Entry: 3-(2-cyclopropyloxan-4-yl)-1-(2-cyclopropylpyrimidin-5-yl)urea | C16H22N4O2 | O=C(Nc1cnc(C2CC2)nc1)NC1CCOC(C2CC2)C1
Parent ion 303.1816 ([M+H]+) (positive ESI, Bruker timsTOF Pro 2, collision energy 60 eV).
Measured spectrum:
Dominant at m/z 79.029	81.045	106.040	108.056	134.035	162.067.
Intermediate at m/z 69.045	80.050	92.049	107.024	107.061	109.076	122.035	135.055	136.088.
Minor at m/z 68.049	117.045	119.061	134.071	160.051.
